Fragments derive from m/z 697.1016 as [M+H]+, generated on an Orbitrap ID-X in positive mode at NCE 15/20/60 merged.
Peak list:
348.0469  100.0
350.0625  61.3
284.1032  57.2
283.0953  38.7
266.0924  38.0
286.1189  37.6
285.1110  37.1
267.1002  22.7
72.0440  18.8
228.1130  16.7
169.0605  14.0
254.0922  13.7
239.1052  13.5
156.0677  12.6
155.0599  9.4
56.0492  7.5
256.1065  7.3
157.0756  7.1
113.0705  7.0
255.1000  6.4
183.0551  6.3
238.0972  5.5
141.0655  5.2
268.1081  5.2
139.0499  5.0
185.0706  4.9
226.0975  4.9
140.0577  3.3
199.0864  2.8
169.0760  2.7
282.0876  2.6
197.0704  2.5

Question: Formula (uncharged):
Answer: C30H28N6O6S4
Question: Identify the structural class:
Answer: Indoles and derivatives
Question: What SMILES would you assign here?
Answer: CN1C(=O)C23CC4(C56CC78SSC(CO)(C(=O)N7C5Nc5ccccc56)N(C)C8=O)c5ccccc5NC4N2C(=O)C1(CO)SS3
Question: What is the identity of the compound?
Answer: Chaetocin
Question: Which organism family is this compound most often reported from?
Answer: Chaetomiaceae
